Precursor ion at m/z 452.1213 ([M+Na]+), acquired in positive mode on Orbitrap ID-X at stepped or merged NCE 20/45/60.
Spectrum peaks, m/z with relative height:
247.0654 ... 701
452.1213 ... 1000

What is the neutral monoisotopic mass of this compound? 429.1323
Neutral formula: C22H21F2N3O2S
MS2 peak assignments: 247.0654 C11H10F2N2NaO+
Please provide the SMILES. O=C(CSc1ncc(CO)n1Cc1c(F)cccc1F)N1CCCc2ccccc21
